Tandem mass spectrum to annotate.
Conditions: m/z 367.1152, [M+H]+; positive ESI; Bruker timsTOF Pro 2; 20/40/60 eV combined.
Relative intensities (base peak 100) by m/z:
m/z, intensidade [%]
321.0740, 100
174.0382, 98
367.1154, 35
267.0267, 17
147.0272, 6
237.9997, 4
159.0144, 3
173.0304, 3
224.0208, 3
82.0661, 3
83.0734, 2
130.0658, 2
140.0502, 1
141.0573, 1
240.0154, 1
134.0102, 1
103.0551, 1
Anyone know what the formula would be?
C17H22N2O3S2
Which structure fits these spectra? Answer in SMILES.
CCOC1CCCN(S(=O)(=O)c2cccc(-c3nc(C)cs3)c2)C1
Identity:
3-ethoxy-1-[3-(4-methyl-1,3-thiazol-2-yl)benzenesulfonyl]piperidine
